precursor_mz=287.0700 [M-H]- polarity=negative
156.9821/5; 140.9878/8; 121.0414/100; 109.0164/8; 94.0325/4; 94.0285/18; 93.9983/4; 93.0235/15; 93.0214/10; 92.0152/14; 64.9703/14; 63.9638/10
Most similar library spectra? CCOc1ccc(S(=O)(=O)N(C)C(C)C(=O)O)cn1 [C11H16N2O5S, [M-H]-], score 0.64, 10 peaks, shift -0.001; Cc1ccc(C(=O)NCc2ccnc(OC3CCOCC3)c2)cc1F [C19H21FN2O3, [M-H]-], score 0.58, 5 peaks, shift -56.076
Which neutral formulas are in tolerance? C12H17FN2OS2 (+2.2 ppm), C11H16N2O5S (-2.5 ppm), C11H13FN2O6 (+5.2 ppm), C20H10F2 (+7.7 ppm), C14H12N2O5 (+9.2 ppm); 51 CHNOPSFCl formulas within 10 ppm
Which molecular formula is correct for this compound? C11H16N2O5S
Calculate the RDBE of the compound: 5
Candidate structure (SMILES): CCOc1ccc(S(=O)(=O)N(C)CCC(=O)O)cn1
Instrument: Bruker timsTOF Pro 2
CE: 60 eV
Collision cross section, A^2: 166.8
